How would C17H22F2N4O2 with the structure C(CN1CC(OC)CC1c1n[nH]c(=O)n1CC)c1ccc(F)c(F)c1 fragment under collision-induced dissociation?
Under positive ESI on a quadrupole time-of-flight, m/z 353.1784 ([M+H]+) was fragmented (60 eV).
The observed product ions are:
+++ (30-100%)	141.052 [C8H7F2+]
++ (5-30%)	91.055,101.039 [C8H5+],121.046,208.094 [C12H12F2N+]
+ (0-5%)	115.036 [C6H5F2+],129.045,139.037 [C8H5F2+]
Collision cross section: 178.8
